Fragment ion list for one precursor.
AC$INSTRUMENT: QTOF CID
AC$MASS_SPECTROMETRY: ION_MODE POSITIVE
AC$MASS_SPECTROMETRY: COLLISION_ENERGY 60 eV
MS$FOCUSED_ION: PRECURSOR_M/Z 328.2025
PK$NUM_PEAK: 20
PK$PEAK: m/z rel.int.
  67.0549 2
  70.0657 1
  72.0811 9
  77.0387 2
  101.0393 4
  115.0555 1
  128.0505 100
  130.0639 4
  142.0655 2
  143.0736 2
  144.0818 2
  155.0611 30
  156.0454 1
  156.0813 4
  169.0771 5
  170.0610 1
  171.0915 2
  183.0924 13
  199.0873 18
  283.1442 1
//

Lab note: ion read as [M+H]+, so M = 328.2025 - 1.0073 = 327.1952 Da.
Accurate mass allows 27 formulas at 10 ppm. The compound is C19H25N3O2 (+1.7 ppm, 9 rings plus double bonds).
Can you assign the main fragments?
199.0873 C12H11N2O+, loss of C7H15NO
183.0924 C12H11N2+, loss of C7H15NO2
169.0771 C11H9N2+, loss of C8H17NO2
155.0611 C10H7N2+, loss of C9H19NO2
130.0639 C9H8N+, loss of C10H18N2O2
128.0505 C9H6N+, loss of C10H20N2O2
72.0811 C4H10N+, loss of C15H16N2O2
For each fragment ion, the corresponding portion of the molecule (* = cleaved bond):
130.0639 *c1nccc2ccccc12
128.0505 *c1nccc2ccccc12
72.0811 *CCN(C)C
Note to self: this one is CN(C)CCN(CC1CCCO1)C(=O)c1nccc2ccccc12, C19H25N3O2.
